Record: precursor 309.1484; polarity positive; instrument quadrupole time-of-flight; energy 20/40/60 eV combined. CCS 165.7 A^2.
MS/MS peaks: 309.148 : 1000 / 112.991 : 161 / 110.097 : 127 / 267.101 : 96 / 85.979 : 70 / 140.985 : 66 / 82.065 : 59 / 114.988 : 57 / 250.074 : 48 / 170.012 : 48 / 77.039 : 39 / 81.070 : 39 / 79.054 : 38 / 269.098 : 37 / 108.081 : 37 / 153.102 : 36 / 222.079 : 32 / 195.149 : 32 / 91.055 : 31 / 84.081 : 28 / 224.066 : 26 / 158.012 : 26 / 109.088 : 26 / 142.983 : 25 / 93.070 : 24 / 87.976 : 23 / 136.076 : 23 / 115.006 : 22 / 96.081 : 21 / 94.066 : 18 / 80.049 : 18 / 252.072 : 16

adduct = [M+H]+
formula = C15H21ClN4O
smiles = CC(C)N1C2CCC1CN(C(=O)c1ncncc1Cl)CC2
name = 3-(5-chloropyrimidine-4-carbonyl)-9-(propan-2-yl)-3,9-diazabicyclo[4.2.1]nonane
